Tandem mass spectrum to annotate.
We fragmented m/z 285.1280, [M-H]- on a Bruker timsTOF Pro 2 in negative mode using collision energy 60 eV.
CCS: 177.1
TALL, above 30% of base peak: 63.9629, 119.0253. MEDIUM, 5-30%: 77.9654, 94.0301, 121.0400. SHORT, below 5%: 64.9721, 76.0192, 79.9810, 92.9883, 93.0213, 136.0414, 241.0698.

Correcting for [M-H]-, the parent compound comes out at 285.1280 + 1.0073 = 286.1353 Da.
We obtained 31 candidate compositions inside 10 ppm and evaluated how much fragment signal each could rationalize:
C11H16F2N6O -0.3 ppm, 67%
C13H22N2O3S +0.6 ppm, 99%
C14H15FN6 +3.7 ppm, 67%
C13H19FN2O4 +8.4 ppm, 68%
For C13H22N2O3S, m/z 63.9629 corresponds to O2S-; C13H19FN2O4 offers no such fragment.
Top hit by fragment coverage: C13H22N2O3S [+0.6 ppm, RDBE 4]
My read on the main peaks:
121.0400 C6H5N2O-, loss of C7H16O2S
119.0253 C6H3N2O-, loss of C7H18O2S
94.0301 C5H4NO-, loss of C8H17NO2S
77.9654 NO2S-, loss of C13H21NO
63.9629 O2S-, loss of C13H21N2O
Matched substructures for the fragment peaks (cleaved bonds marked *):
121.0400 *NCc1ccc(O*)nc1
119.0253 *NCc1ccc(O*)nc1
94.0301 *Oc1ccc(*)cn1
77.9654 *NS(*)(=O)=O
Compound: CCCCS(=O)(=O)NCc1ccc(OC(C)C)nc1; Formula: C13H22N2O3S
